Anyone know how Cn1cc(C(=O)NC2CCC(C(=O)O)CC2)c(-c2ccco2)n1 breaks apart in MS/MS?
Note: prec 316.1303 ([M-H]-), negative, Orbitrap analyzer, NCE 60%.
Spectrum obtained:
strong (>30%): 132.0323 147.0558
medium (5-30%): 41.9981 104.0375 124.0762 162.0667
weak (<5%): 147.0439 168.0660
